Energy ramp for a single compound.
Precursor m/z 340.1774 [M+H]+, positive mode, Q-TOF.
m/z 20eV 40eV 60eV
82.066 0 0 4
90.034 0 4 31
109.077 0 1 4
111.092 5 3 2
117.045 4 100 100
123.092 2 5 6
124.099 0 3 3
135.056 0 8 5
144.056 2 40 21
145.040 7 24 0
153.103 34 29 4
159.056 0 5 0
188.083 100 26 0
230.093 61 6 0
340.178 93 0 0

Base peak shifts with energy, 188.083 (C10H10N3O+) first, then 117.045 (C7H5N2+) at the top of the ramp.
1. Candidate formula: C18H21N5O2
2. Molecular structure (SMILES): c1(C)nc(C(=O)N2CCOCC2c2c(C)nn(C)c2C)ccc1C#N
3. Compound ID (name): 2-methyl-6-[3-(1,3,5-trimethyl-1H-pyrazol-4-yl)morpholine-4-carbonyl]pyridine-3-carbonitrile
